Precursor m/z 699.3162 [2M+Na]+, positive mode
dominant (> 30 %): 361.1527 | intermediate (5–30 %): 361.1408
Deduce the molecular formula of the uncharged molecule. C20H22N2O3
Give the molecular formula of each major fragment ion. 361.1527 C20H22N2NaO3+
MS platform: Bruker timsTOF Pro 2
CE: stepped 20/40/60 eV
CCS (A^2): 254.6
